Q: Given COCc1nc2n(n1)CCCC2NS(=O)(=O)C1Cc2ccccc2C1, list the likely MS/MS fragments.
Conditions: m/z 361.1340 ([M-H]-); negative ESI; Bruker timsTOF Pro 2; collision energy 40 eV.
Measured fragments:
dominant, over 30%: 112.0521 | intermediate, 5 to 30%: 181.1091,139.0625,64.9709,245.0712,80.0258 | minor, up to 5%: 227.0607,63.9632
Ion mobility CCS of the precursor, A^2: 186.2
